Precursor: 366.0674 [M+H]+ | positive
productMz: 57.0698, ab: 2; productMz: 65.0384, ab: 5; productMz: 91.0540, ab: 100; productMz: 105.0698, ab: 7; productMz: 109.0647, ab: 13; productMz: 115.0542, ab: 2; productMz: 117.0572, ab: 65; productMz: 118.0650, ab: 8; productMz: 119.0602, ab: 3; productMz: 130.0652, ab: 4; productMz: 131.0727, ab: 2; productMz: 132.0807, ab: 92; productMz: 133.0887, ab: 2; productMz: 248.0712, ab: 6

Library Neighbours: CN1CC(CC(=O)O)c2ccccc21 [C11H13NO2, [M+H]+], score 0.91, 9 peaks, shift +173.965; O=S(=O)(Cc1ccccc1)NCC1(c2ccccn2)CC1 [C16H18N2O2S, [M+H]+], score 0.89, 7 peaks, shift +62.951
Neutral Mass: 365.0601
Candidate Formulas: C16H16ClN3O3S (+0.1 ppm), C11H19ClF2NO6P (-1.5 ppm), C17H11F4N3S (-2.3 ppm), C11H17Cl2N7OS (+2.4 ppm), C11H10F3N5O6 (+4.9 ppm); 69 CHNOPSFCl formulas within 5 ppm
Formula: C16H16ClN3O3S
Precursor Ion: C16H17ClN3O3S+
Diagnostic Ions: 91.0540 = benzyl/tropylium
Groups: amide, aniline nitrogen, sulfonamide, benzene ring, aryl chloride
Smiles: c1ccc2c(c1)CC(C)N2NC(=O)c1ccc(Cl)c(S(N)(=O)=O)c1
Name: Indapamide
Instrument: Orbitrap ID-X
Collision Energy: NCE 60
